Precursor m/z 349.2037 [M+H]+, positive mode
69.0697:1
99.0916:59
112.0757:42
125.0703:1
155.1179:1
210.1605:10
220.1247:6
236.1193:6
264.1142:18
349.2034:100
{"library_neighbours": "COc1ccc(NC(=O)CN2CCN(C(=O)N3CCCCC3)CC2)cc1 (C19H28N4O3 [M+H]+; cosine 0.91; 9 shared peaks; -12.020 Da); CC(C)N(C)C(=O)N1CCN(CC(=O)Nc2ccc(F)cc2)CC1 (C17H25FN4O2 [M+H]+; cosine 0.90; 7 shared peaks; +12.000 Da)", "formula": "C18H25FN4O2", "precursor_ion": "C18H26FN4O2+", "smiles": "O=C(CN1CCN(C(=O)N2CCCCC2)CC1)Nc1ccc(F)cc1", "instrument": "Bruker timsTOF Pro 2", "collision_energy": "20 eV", "ccs": "190.6"}
